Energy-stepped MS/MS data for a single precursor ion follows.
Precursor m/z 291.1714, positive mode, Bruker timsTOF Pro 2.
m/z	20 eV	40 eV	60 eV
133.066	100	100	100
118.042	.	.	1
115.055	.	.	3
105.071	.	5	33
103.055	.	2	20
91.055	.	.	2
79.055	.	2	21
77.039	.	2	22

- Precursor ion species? [M+H]+
- Formula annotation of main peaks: 133.066 C9H9O+, 105.071 C8H9+, 103.055 C8H7+, 79.055 C6H7+, 77.039 C6H5+
- Give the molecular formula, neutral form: C16H22N2O3
- Identify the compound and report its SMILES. COCC1(C(N)=O)CCCN1Cc1ccc2c(c1)CCO2
